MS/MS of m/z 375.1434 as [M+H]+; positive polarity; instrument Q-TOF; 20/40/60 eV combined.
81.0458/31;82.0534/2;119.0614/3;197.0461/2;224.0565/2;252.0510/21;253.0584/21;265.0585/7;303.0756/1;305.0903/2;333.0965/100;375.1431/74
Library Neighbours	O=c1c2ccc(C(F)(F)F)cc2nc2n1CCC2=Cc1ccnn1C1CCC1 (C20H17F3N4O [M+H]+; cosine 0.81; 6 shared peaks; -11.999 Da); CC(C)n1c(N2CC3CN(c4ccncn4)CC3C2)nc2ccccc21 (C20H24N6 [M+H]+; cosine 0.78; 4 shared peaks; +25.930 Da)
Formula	C19H17F3N4O
Fragments	333.0965 C16H12F3N4O+; 253.0584 C12H8F3N2O+; 252.0510 C12H7F3N2O+
Neutral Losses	C3H6 (propene) to 333.0965
Smiles	C(C)(C)n1nccc1C=C1CCn2c1nc1cc(C(F)(F)F)ccc1c2=O
